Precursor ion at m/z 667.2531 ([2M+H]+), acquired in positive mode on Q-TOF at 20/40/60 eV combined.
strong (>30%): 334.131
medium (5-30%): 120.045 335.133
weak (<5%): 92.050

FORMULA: C18H15N5O2
RDBE: 14
SMILES: Cc1ncccc1-c1nc(-c2cccc(-n3c(C)c[nH]c3=O)c2)no1
